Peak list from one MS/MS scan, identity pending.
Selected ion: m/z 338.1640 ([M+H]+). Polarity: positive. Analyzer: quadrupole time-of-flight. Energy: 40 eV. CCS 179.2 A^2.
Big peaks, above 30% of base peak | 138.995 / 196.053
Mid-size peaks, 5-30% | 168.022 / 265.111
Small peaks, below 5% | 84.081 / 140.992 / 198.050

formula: C17H24ClN3O2
smiles: CN(C)C(=O)C1CCCN1CCCNC(=O)c1ccccc1Cl
